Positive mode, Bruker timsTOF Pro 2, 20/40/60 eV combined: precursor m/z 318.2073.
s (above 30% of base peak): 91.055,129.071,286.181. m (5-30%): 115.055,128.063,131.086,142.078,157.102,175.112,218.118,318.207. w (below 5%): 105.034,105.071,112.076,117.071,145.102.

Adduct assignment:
[M+H]+
What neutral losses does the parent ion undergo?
CH4O (methanol) to 286.181
What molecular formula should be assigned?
C19H27NO3
What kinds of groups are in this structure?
amide, methoxy, benzene ring
Any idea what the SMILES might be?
COC1(CC(=O)NCC2(c3ccccc3)CCOCC2)CCC1
